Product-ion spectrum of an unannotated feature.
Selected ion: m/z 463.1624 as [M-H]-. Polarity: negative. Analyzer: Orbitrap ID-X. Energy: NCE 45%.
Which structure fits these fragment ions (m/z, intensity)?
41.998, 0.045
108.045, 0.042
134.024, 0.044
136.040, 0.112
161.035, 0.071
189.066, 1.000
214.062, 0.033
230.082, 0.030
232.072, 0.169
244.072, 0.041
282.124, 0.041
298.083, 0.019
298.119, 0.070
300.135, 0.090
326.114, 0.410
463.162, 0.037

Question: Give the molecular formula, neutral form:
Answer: C24H24N4O6
Question: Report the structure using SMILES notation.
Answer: CCn1c(=O)[nH]c2cc(C(=O)N3CCC(C(=O)Nc4ccc5c(c4)OCO5)CC3)ccc2c1=O
